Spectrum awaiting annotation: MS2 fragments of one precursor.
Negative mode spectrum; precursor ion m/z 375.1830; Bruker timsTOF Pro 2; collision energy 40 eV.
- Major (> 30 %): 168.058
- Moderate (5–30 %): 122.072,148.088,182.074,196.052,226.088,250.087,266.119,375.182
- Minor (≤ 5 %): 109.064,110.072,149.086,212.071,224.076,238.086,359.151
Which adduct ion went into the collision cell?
[M-H]-
Assigned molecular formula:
C22H24N4O2
Annotated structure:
CCc1nc2n(n1)CC(NC(=O)c1ccc(OC)c(-c3ccccc3)c1)CC2
